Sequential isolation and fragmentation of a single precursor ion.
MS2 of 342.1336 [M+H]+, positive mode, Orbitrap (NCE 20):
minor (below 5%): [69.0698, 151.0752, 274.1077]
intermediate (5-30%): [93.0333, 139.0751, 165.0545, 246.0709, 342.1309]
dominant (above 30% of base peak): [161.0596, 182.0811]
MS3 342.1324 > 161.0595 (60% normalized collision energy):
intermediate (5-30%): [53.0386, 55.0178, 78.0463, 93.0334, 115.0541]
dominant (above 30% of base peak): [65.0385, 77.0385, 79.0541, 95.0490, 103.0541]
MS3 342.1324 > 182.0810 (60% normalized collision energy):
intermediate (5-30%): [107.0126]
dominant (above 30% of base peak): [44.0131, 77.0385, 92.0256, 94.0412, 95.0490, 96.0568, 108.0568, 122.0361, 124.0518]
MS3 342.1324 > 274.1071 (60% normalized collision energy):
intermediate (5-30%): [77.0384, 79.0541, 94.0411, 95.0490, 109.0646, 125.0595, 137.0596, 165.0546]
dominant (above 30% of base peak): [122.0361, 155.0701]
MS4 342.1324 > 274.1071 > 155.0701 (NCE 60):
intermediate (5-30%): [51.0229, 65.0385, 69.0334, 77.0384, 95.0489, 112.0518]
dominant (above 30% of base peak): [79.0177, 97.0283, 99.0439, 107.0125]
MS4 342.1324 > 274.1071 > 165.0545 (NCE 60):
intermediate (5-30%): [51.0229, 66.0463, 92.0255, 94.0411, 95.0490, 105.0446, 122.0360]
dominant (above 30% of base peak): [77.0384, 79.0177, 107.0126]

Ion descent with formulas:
C19H20NO5+ -(C9H11NO3)-> C10H9O2+
C19H20NO5+ -(C10H8O2)-> C9H12NO3+
C19H20NO5+ -(C4H4O)-> C15H16NO4+ -(C6H7NO)-> C9H9O3+
FORMULA: C19H19NO5
SMILES: COc1cc(OC)cc(C(=O)NCC(c2ccco2)c2ccco2)c1
